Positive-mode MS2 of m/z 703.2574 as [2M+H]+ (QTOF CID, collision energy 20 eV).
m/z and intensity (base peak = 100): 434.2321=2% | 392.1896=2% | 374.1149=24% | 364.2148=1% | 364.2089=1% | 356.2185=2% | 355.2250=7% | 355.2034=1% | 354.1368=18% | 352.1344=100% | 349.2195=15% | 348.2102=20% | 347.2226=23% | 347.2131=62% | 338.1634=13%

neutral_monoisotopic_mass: 351.1253. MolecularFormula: C16H21N3O4S.
